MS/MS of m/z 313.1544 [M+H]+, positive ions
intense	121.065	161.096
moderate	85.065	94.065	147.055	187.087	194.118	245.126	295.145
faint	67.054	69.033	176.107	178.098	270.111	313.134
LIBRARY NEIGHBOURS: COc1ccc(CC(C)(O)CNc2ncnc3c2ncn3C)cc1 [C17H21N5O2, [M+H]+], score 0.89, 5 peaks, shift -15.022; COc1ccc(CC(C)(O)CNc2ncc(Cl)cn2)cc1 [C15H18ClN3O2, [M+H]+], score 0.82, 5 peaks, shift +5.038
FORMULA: C18H20N2O3
FRAGMENTS: 295.145 C18H19N2O2+, 187.087 C11H11N2O+, 161.096 C11H13O+, 147.055 C8H7N2O+, 121.065 C8H9O+
NEUTRAL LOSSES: H2O (water) to 295.145
SMILES: COc1ccc(CC(C)(O)CNc2nc3ccccc3o2)cc1
INSTRUMENT: Orbitrap ID-X
COLLISION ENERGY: NCE 30%
